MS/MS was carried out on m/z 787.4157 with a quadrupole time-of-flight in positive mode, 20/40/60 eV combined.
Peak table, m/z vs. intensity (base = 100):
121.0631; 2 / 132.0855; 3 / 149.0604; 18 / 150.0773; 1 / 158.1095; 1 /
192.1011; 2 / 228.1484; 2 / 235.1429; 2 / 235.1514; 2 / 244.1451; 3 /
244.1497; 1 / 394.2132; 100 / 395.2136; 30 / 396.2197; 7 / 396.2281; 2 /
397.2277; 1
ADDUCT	[2M+H]+
FORMULA	C23H27N3O3
FRAGMENTS	394.2132 C23H28N3O3+; 149.0604 C9H9O2+
SMILES	CCOc1ccccc1C(=O)N1CCN(C2CCc3ccccc3NC2=O)CC1
